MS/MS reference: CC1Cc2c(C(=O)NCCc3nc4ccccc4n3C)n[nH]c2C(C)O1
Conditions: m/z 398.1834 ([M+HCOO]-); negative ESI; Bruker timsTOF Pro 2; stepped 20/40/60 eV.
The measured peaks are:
- 107.0609 4 C6H7N2-
- 130.0534 6 C8H6N2-
- 145.0768 2 C9H9N2-
- 150.0664 18 C7H8N3O-
- 194.0938 100 C9H12N3O2-
- 352.1784 84 C19H22N5O2-
